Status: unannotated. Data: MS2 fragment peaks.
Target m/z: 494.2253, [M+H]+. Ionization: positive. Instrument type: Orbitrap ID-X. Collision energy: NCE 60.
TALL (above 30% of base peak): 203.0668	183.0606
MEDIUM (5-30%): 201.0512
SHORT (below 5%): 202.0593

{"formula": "C28H29F2N3O3", "groups": "ester, methoxy, tertiary amine, urea, benzene ring, piperazine, aryl fluoride", "smiles": "COC(=O)C(Cc1ccccc1)NC(=O)N1CCN(C(c2ccc(F)cc2)c2ccc(F)cc2)CC1"}
